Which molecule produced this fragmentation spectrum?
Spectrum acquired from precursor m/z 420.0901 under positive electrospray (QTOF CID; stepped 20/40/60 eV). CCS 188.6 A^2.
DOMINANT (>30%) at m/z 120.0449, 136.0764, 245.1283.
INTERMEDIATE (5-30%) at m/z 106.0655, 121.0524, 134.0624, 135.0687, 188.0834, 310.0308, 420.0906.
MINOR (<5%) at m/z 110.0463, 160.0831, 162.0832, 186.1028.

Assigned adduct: [M+H]+. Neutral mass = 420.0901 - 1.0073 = 419.0828 Da.
228 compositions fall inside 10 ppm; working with C18H18ClN5O3S (+2.2 ppm; RDBE 12).
Breaking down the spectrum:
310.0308 C14H13ClNO3S+, loss of C4H6N4
136.0764 C8H10NO+, loss of C10H9ClN4O2S
120.0449 C7H6NO+, loss of C11H13ClN4O2S
106.0655 C7H8N+, loss of C11H11ClN4O3S
Solution: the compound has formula C18H18ClN5O3S and SMILES COc1ccccc1N(Cc1nnnn1C1CC1)S(=O)(=O)c1cccc(Cl)c1.
